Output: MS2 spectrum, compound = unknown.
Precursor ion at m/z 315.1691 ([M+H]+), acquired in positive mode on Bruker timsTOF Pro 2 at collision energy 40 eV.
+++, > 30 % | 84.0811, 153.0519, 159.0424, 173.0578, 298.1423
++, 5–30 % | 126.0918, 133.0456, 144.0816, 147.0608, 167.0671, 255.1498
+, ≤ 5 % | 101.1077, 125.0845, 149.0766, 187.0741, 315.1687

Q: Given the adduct [M+H]+, what is the neutral mass? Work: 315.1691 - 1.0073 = 314.1618 Da.
Got 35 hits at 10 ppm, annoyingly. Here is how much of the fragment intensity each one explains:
C11H27FN4OS2 +2.5 ppm, 87%
C16H21F3N2O +3.9 ppm, 98%
C14H18N8O +4.7 ppm, 88%
Under C16H21F3N2O, m/z 147.0608 reads as C10H8F+; under C14H18N8O it has no valid formula.
Best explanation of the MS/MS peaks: C16H21F3N2O (+3.9 ppm, RDBE 6).
Candidate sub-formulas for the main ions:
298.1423 C16H19F3NO+, loss of ammonia (H3N)
173.0578 C9H8F3+, loss of C7H14N2O
159.0424 C8H6F3+, loss of C8H16N2O
147.0608 C10H8F+, loss of C6H14F2N2O
84.0811 C5H10N+, loss of C11H12F3NO
Suggested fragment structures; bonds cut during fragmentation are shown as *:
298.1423 *CC1CCCN1C(=O)CC(C)c1ccccc1C(F)(F)F
173.0578 *C(C)c1ccccc1C(F)(F)F
159.0424 *C(*)c1ccccc1C(F)(F)F
Annotation: CC(CC(=O)N1CCCC1CN)c1ccccc1C(F)(F)F, C16H21F3N2O
